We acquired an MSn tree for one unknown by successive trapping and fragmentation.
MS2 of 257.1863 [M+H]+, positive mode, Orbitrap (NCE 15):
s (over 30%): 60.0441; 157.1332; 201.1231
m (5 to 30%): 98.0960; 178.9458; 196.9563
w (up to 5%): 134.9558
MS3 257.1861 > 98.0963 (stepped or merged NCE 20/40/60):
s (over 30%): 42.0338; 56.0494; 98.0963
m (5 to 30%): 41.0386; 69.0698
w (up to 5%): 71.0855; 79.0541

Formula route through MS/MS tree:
C13H25N2O3+ -(C7H13NO3)-> C6H12N+
Question: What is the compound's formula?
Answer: C13H24N2O3
Question: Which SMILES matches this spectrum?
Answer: CC(C)(C)OC(=O)N1CCC2(CC1)CC(N)CO2
